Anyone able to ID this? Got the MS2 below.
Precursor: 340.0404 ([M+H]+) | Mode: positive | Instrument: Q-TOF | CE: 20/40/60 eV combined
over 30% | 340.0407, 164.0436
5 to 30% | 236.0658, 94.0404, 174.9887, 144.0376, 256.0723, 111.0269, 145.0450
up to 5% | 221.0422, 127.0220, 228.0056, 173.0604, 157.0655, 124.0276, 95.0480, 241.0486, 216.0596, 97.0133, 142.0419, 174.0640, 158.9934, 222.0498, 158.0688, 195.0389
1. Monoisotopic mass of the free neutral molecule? 339.0323
2. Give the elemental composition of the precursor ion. C11H13F3N3O2S2+
3. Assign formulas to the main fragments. 174.9887 C6H7O2S2+, 164.0436 C5H5F3N3+, 94.0404 C4H4N3+
4. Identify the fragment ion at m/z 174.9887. C6H7O2S2+
5. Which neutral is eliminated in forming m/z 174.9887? C5H6F3N3
6. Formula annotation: C11H12F3N3O2S2
7. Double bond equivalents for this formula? 6
8. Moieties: sulfonamide, thiophene, pyrazole, trifluoromethyl
9. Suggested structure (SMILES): Cc1cc(S(=O)(=O)Nc2cn(C)nc2C(F)(F)F)c(C)s1
